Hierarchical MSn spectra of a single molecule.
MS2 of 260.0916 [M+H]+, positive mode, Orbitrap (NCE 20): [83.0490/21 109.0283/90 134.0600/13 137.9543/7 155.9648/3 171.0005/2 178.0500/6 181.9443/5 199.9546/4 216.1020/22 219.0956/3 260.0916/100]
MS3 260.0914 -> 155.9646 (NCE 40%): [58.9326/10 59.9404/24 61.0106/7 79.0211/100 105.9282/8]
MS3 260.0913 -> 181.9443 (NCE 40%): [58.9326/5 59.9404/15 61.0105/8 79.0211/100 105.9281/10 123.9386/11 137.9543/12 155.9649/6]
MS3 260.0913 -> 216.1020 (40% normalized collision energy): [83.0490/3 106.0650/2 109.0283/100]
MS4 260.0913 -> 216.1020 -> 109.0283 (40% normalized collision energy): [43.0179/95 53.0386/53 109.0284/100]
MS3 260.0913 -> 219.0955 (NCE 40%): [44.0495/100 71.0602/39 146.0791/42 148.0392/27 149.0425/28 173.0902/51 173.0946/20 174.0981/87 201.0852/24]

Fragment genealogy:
C14H14NO4+ -(CO2)-> C13H14NO2+ -(C7H9N)-> C6H5O2+
Question: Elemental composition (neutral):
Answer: C14H13NO4
Question: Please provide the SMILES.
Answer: c1(NC(=O)c2ccoc2C)ccc(C(=O)O)c(C)c1
